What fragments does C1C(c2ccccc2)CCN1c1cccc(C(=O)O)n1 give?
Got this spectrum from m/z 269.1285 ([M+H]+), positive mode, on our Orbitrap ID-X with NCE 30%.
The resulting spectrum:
big peaks (> 30 %): [223.123]
mid-size peaks (5–30 %): [131.086	195.092	269.129]
